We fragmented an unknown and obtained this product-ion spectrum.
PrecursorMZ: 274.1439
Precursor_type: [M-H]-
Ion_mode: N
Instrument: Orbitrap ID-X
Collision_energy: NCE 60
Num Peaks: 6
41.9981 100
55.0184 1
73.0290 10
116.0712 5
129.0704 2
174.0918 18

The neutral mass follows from [M-H]- as 274.1439 + 1.0073 = 275.1512 Da.
Candidates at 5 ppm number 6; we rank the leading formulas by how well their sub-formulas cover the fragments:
C9H18FN7O2 +2.1 ppm, 100%
C16H21NO3 -3.5 ppm, 100%
C10H22N5O2P +0.2 ppm, 98%
C11H22ClN5O -0.4 ppm, 75%
Tie-break: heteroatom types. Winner C16H21NO3 (-3.5 ppm, RDBE 7); runner-up C9H18FN7O2 needs more element kinds.
The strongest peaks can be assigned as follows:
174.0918 C11H12NO-, loss of C5H8O2
116.0712 C5H10NO2-, loss of C11H10O
73.0290 C3H5O2-, loss of C13H15NO
41.9981 CNO-, loss of C15H20O2; cyanate
Substructures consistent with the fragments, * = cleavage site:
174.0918 *NC(=O)C1CCc2ccccc2C1
116.0712 *NC(C)C(C)C(=O)O
73.0290 *C(C)C(=O)O
Correct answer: O=C(O)C(C)C(C)NC(=O)C1CCc2ccccc2C1 with formula C16H21NO3
